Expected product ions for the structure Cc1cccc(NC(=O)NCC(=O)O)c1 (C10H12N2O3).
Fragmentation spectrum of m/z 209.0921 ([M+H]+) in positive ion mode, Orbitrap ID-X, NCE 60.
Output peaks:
strong (>30%): 91.0538 [C7H7+]
medium (5-30%): 65.0382 76.0389 [C2H6NO2+] 79.0538 [C6H7+] 106.0647 [C7H8N+] 109.0644
weak (<5%): 93.0569 [C6H7N+] 95.0488 119.0599 [C7H7N2+]
